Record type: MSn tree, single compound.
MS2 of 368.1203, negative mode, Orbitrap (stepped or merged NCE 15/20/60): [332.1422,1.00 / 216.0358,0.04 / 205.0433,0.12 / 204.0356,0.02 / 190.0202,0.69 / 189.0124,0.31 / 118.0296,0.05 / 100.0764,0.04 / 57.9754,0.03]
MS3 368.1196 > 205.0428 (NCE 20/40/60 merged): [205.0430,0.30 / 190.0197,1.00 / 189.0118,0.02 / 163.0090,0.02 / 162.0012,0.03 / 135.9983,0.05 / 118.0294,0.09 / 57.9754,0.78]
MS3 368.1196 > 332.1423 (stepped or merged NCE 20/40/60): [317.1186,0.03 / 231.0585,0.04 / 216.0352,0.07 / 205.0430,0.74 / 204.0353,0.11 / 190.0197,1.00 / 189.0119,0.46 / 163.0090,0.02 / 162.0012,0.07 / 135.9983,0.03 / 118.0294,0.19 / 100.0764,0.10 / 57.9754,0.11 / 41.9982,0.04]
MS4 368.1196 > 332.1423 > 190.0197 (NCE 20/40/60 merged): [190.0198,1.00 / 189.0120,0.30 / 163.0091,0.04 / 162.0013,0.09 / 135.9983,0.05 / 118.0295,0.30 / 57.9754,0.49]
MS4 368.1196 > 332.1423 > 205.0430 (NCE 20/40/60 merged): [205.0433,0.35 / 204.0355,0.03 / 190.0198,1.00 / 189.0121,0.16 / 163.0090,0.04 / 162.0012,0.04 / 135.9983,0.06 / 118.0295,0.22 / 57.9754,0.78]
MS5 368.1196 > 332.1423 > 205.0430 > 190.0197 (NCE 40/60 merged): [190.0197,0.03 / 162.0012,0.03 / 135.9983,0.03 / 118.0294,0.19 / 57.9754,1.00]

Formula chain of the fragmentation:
C17H23ClN3O2S- -(ClH)-> C17H22N3O2S- -(C8H16NO)-> C9H6N2OS-
C17H23ClN3O2S- -(ClH)-> C17H22N3O2S- -(C7H13NO)-> C10H9N2OS- -(CH3)-> C9H6N2OS-
Q: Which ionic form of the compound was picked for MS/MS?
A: [M+Cl]-
Q: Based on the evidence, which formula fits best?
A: C17H23N3O2S
Q: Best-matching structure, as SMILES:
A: COc1ccc(-c2cnc(SCCNC(=O)C(C)(C)C)[nH]2)cc1
